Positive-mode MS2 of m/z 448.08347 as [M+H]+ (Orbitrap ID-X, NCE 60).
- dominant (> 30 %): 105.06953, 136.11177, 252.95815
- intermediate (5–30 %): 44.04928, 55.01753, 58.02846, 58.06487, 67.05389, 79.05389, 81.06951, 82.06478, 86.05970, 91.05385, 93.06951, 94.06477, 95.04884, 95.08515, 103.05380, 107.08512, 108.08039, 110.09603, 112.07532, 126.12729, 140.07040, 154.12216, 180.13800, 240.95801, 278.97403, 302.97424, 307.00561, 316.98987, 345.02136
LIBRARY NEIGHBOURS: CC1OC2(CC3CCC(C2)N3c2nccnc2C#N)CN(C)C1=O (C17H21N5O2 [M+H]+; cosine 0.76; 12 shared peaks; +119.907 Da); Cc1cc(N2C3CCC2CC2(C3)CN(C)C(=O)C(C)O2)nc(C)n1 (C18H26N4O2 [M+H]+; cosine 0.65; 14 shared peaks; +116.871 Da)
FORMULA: C18H21BrF3N3O2
FRAGMENTS: 252.95815 C7H5BrF3N2+; 240.95801 C6H5BrF3N2+; 136.11177 C9H14N+; 108.08039 C7H10N+; 105.06953 C8H9+; 79.05389 C6H7+; 67.05389 C5H7+; 58.06487 C3H8N+
RDBE: 8
SMILES: CC1OC2(CC3CCC(C2)N3c2ncc(C(F)(F)F)cc2Br)CN(C)C1=O
